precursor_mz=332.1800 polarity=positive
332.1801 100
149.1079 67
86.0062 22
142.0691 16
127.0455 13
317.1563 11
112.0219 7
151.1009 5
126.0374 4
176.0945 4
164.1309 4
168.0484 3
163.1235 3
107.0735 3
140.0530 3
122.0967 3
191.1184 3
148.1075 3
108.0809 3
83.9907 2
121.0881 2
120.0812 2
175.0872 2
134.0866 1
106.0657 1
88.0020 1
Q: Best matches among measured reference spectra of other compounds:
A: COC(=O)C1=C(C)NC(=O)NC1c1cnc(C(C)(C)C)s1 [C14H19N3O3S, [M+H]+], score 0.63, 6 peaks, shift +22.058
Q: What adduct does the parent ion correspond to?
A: [M+H]+
Q: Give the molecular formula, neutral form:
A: C18H25N3OS
Q: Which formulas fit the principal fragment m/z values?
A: 317.1563 C17H23N3OS+; 149.1079 C9H13N2+; 142.0691 C7H12NS+; 127.0455 C6H9NS+; 86.0062 C3H4NS+
Q: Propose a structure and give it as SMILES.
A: Cc1cc(N(C)C)cc(C)c1NC(=O)c1cnc(C(C)(C)C)s1
Q: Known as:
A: 2-tert-butyl-N-[4-(dimethylamino)-2,6-dimethylphenyl]-1,3-thiazole-5-carboxamide
Q: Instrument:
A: Bruker timsTOF Pro 2
Q: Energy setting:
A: stepped 20/40/60 eV
Q: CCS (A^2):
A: 181.1
